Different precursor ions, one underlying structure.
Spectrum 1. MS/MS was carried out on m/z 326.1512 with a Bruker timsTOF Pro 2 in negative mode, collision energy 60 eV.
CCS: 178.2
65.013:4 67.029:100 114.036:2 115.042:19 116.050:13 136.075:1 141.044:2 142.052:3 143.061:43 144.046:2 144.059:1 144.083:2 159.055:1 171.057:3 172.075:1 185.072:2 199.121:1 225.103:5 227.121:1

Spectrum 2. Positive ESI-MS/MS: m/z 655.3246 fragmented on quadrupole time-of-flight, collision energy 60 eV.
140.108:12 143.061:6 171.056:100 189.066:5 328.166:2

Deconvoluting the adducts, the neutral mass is 327.1585 from 326.1512 as [M-H]-, 327.1587 from 655.3246 as [2M+H]+.
Write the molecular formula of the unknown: C18H21N3O3
Annotate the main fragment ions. from the [2M+H]+ precursor, 171.056 C10H7N2O+, 143.061 C9H7N2+, 140.108 C8H14NO+
Top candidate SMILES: O=C(O)CCC1CCCCN1C(=O)c1cccc(-n2cccn2)c1
Title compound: 3-{1-[3-(1H-pyrazol-1-yl)benzoyl]piperidin-2-yl}propanoic acid
